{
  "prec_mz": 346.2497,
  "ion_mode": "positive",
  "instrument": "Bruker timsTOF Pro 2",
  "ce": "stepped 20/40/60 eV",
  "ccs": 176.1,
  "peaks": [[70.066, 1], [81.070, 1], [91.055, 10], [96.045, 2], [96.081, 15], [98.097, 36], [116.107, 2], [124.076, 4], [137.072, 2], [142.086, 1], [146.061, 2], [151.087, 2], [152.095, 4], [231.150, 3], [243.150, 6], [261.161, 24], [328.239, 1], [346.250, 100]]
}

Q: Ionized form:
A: [M+H]+
Q: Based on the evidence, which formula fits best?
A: C20H31N3O2
Q: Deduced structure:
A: CC1(O)CCCN(C(=O)NCc2ccc(CN3CCCCC3)cc2)C1
